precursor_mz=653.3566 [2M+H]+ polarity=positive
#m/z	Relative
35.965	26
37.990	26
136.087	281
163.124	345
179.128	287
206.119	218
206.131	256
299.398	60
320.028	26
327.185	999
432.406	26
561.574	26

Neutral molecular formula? C18H22N4O2
Annotate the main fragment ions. 206.119 C12H16NO2+, 163.124 C10H15N2+, 136.087 C7H10N3+
What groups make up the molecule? amide, benzene ring
Give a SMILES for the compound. C1CN(C(=O)COc2cccc(C)c2)CCCN1c1cccnn1
Instrument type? Bruker timsTOF Pro 2
Which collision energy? 60 eV
CCS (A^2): 240.5
